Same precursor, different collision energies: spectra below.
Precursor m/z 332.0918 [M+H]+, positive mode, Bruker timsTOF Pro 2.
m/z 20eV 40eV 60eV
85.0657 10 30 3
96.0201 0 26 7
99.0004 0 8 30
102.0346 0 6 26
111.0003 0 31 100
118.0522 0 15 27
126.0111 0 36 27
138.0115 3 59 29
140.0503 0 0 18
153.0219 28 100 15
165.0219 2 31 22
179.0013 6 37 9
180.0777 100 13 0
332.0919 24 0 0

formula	C15H14ClN5O2
smiles	CC1(Cn2cc(-c3nc(-c4ccccc4Cl)no3)nn2)COC1
name	3-(2-chlorophenyl)-5-{1-[(3-methyloxetan-3-yl)methyl]-1H-1,2,3-triazol-4-yl}-1,2,4-oxadiazole
